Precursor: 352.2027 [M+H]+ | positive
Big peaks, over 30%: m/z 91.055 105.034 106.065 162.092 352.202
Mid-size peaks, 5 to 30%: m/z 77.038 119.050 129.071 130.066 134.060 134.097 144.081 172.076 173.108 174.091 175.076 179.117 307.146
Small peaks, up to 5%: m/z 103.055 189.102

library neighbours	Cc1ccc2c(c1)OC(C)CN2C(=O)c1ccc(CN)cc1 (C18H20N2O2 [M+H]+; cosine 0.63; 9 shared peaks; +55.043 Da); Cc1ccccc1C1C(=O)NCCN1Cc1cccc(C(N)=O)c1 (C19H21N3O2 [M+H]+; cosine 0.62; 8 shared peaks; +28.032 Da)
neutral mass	351.1947
formula	C21H25N3O2
fragments	173.108 C11H13N2+, 162.092 C10H12NO+, 106.065 C7H8N+, 105.034 C7H5O+, 91.055 C7H7+
diagnostic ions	105.034 = benzoyl; 91.055 = benzyl/tropylium; 77.038 = phenyl
smiles	CN(C)Cc1ccc(C(=O)NC2CCC(=O)NC2c2ccccc2)cc1
instrument	Bruker timsTOF Pro 2
collision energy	20/40/60 eV combined
ccs	188.2
